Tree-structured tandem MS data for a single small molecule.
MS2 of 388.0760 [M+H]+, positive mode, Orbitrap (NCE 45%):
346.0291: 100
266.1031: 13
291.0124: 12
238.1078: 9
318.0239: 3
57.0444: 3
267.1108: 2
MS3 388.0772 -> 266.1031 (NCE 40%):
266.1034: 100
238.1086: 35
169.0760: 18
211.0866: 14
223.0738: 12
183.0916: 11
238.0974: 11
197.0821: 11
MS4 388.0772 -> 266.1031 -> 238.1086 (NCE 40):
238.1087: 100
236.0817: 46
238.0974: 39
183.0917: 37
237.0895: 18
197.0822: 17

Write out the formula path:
C17H19BrN5O+ -(C3H7Br)-> C14H12N5O+ -(CO)-> C13H12N5+
Formula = C17H18BrN5O
Smiles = Cc1nc(-c2cn3c(n2)-c2ccc(Br)cc2OCC3)n(C(C)C)n1
